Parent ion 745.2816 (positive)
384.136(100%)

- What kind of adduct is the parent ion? [2M+Na]+
- Which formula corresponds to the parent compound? C18H23N3O3S
- Instrument: Bruker timsTOF Pro 2
- CE: 40 eV
- Collision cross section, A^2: 283.4
